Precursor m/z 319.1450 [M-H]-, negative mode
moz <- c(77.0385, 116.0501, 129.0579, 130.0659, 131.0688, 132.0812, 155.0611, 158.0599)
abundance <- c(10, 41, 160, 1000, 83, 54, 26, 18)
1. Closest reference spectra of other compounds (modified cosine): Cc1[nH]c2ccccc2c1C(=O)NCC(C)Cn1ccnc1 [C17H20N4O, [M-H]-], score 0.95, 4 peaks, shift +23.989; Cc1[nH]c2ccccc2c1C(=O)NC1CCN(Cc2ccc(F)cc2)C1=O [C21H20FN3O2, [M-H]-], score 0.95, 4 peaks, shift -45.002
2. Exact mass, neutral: 320.1525
3. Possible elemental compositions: C20H20N2O2 (-0.6 ppm), C8H23F2N6O3P (-4.5 ppm), C18H25O3P (-5.8 ppm); 35 CHNOPSFCl formulas within 10 ppm
4. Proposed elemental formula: C20H20N2O2
5. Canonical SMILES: Cc1[nH]c2ccccc2c1C(=O)N1CCOC(c2ccccc2)C1
6. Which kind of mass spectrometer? Bruker timsTOF Pro 2
7. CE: 60 eV
8. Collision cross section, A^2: 189.1
